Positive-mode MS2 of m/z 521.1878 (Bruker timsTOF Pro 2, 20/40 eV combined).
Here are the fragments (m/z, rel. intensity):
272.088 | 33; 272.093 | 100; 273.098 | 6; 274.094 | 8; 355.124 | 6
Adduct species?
[2M+Na]+
Calculate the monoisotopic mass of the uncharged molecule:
249.1001
MolecularFormula:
C13H15NO4
Identify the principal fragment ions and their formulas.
272.088 C13H15NNaO4+
